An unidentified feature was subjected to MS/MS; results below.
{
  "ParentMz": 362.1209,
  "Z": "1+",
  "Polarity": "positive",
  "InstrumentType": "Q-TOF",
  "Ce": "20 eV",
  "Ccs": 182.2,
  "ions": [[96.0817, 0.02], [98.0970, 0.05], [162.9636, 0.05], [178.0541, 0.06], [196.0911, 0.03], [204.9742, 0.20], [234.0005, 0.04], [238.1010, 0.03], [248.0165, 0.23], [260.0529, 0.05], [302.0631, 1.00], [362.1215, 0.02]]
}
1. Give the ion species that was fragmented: [M+H]+
2. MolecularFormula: C14H23N3O4S2
3. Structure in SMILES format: CCCOC1CCCN(S(=O)(=O)c2cnc(NC(C)=O)s2)CC1
4. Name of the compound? N-{5-[(4-propoxyazepan-1-yl)sulfonyl]-1,3-thiazol-2-yl}acetamide
